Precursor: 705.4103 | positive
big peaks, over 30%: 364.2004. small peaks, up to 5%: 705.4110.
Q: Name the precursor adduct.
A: [2M+Na]+
Q: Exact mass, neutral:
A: 341.2103
Q: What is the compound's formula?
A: C20H27N3O2
Q: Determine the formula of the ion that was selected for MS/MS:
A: C40H54N6NaO4+
Q: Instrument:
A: Bruker timsTOF Pro 2
Q: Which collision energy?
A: 20 eV
Q: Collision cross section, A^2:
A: 274.4
